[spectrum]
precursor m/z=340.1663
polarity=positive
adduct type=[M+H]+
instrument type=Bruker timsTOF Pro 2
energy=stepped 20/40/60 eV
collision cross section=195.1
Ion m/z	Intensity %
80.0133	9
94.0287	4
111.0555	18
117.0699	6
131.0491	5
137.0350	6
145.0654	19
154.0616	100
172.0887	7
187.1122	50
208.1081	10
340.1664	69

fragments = 187.1122 C13H15O+, 154.0616 C6H8N3O2+, 145.0654 C10H9O+
formula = C19H21N3O3
name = 1-methyl-N-[2-methyl-1-(3-methyl-1-benzofuran-2-yl)propyl]-6-oxo-1,6-dihydropyridazine-3-carboxamide
smiles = Cc1c(C(NC(=O)c2ccc(=O)n(C)n2)C(C)C)oc2ccccc12
